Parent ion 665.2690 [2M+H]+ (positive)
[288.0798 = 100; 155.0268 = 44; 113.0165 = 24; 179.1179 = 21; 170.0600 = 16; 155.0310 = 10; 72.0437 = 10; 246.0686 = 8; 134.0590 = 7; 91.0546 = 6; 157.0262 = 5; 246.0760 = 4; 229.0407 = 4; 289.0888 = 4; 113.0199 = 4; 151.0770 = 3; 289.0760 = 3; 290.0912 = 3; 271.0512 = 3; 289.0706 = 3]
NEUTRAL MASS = 332.1307
FORMULA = C16H20N4O2S
FRAGMENTS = 179.1179 C10H15N2O+; 155.0268 C6H7N2OS+; 113.0165 C4H5N2S+
NAME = 4-{[(2-acetamido-1,3-thiazol-4-yl)methyl]amino}-N,N,2-trimethylbenzamide
SMILES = CC(=O)Nc1nc(CNc2ccc(C(=O)N(C)C)c(C)c2)cs1
INSTRUMENT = Bruker timsTOF Pro 2
COLLISION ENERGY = 60 eV
CCS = 241.7
